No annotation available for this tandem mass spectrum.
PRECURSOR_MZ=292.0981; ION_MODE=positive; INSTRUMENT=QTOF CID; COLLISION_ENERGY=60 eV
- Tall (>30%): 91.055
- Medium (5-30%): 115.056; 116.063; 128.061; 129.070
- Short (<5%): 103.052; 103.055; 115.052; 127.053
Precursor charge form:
[M+Na]+
PRECURSOR_FORMULA:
C13H19NNaO3S+
The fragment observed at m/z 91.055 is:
C7H7+
Which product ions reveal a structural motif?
91.055 = benzyl/tropylium
Identify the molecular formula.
C13H19NO3S
Predicted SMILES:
COCCS(=O)(=O)NC(c1ccccc1)C1CC1
